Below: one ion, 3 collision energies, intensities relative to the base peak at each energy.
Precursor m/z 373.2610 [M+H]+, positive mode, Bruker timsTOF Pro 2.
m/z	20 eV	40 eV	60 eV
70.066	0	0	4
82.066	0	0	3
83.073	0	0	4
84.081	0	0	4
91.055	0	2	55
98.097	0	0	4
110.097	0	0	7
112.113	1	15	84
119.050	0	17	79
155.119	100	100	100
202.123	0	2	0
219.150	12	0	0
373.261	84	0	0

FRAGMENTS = 219.150 C13H19N2O+; 155.119 C8H15N2O+; 119.050 C8H7O+; 112.113 C7H14N+; 91.055 C7H7+
FORMULA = C21H32N4O2
SMILES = Cc1ccc(C(=O)N2CCC(NC(=O)NCC3CCN(C)CC3)CC2)cc1
